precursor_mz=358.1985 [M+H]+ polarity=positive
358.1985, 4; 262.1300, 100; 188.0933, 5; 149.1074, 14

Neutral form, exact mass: 357.1913. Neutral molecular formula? C17H23N7O2. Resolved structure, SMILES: Cc1n[nH]c(C)c1C1CCCN1c1ncnc2c1ncn2C(CO)CO. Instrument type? Orbitrap ID-X. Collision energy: 30% (normalized).
